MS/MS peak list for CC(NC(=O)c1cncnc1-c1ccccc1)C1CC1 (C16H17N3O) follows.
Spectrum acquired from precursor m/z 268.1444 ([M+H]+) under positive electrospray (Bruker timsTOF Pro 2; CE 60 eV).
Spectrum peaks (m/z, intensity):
m/z|int|label
77.039|0.54|C6H5+
101.039|0.09|
102.046|0.11|
103.054|0.61|
104.050|0.47|
115.054|0.06|
128.050|1.00|
129.033|0.13|
130.065|0.23|
156.045|0.06|
157.076|0.06|C10H9N2+
CCS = 164.3
